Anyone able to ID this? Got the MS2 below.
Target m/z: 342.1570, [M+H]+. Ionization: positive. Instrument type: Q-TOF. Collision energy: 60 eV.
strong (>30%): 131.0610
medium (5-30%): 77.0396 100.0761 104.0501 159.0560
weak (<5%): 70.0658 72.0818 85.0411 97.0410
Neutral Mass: 341.1488
Precursor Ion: C17H20N5O3+
Diagnostic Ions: 100.0761 = methylene-morpholinium, 77.0396 = phenyl
Formula: C17H19N5O3
Name: 2-(1H-indazol-3-yl)-1-[(2R,6R)-2-methyl-6-(5-methyl-1,3,4-oxadiazol-2-yl)morpholin-4-yl]ethan-1-one
Smiles: Cc1nnc(C2CN(C(=O)Cc3n[nH]c4ccccc34)CC(C)O2)o1
